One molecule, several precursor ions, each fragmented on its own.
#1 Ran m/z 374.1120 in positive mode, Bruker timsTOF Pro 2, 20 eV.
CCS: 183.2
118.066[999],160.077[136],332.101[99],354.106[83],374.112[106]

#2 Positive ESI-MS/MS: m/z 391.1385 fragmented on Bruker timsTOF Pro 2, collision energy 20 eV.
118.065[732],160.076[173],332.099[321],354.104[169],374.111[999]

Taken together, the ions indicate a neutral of 373.1047 from 374.1120 as [M+H]+; 373.1047 from 391.1385 as [M+NH4]+.
formula: C19H14F3N3O2
fragments: from the [M+NH4]+ precursor, 374.111 C19H15F3N3O2+; 354.104 C19H14F2N3O2+; 332.099 C17H13F3N3O+; 160.076 C10H10NO+; 118.065 C8H8N+
smiles: CC(=O)N1c2ccccc2CC1c1nc(C(F)(F)c2ccc(F)cc2)no1
